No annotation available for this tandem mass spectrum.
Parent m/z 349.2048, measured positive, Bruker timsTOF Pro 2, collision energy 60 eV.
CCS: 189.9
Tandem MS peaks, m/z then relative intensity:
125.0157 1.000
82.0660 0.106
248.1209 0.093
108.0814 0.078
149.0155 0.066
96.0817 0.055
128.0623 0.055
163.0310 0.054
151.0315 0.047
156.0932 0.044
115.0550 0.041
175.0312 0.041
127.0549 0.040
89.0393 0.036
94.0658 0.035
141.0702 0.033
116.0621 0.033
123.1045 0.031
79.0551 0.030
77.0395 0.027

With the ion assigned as [M+H]+, the free molecule has mass 349.2048 - 1.0073 = 348.1975.
Candidate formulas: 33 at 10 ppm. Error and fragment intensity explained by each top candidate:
C20H29ClN2O +2.0 ppm, 100%
C11H25FN10S +2.0 ppm, 89%
C19H29N2O2P +2.5 ppm, 100%
C18H25FN4O2 +3.9 ppm, 100%
While C20H29ClN2O and C19H29N2O2P explain an equal share of the peaks, the assignment goes to C20H29ClN2O (+2.0 ppm, RDBE 7).
Fragment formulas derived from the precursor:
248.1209 C15H19ClN+, loss of C5H11NO
149.0155 C9H6Cl+, loss of C11H24N2O
125.0157 C7H6Cl+, loss of C13H24N2O; chlorobenzyl
108.0814 C7H10N+, loss of C13H20ClNO
82.0660 C5H8N+, loss of C15H22ClNO
Annotation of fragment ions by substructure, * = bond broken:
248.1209 *C(c1ccc(Cl)cc1)C1CC2CCC(C1)N2C
125.0157 *C(*)c1ccc(Cl)cc1
108.0814 *C1CC2CCC(C1)N2*
82.0660 *C1CCC(*)N1C
Formula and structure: C20H29ClN2O; CC(C)CC(=O)NC(c1ccc(Cl)cc1)C1CC2CCC(C1)N2C
